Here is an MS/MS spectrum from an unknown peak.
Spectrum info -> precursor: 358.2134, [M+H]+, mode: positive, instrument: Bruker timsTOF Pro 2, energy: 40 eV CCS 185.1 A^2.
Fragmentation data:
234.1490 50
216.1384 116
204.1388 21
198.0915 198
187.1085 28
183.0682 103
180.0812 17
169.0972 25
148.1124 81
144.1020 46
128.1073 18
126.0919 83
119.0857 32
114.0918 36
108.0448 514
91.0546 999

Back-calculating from [M+H]+, 358.2134 - 1.0073 yields a neutral mass of 357.2061 Da.
My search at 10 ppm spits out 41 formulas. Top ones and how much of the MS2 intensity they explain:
C20H27N3O3 +2.5 ppm, 100%
C14H28N7O2P +5.4 ppm, 90%
C13H24FN9O2 +6.8 ppm, 90%
C25H27NO -8.8 ppm, 94%
m/z 234.1490 -> C14H20NO2+ (from C20H27N3O3); no match within C25H27NO.
Best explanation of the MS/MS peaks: C20H27N3O3 (+2.5 ppm, RDBE 9).
Diagnostic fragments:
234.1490 C14H20NO2+, loss of C6H8N2O
216.1384 C14H18NO+, loss of C6H10N2O2
198.0915 C13H12NO+, loss of C7H16N2O2
148.1124 C10H14N+, loss of C10H14N2O3
126.0919 C7H12NO+, loss of C13H16N2O2
108.0448 C6H6NO+, loss of C14H22N2O2
91.0546 C7H7+, loss of C13H21N3O3; benzyl/tropylium
Proposed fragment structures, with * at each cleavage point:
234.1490 *CC1(CO)COCC(C)N1Cc1ccccc1
216.1384 *CC1(C*)COCC(C)N1Cc1ccccc1
148.1124 *CC(C)N(*)Cc1ccccc1
108.0448 *C(=O)c1c[nH]c(C)c1
Answer: C20H27N3O3, Cc1cc(C(=O)NCC2(CO)COCC(C)N2Cc2ccccc2)c[nH]1
